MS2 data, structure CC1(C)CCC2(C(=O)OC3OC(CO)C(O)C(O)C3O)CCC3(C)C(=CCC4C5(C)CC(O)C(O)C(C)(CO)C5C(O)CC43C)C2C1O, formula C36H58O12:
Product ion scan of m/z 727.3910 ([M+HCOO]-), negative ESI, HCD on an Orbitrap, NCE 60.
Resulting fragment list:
71.014/35[C3H3O2-] 73.029/95[C3H5O2-] 83.050/27[C5H7O-] 377.281/27 389.283/83 391.298/55 407.294/100[C28H39O2-]
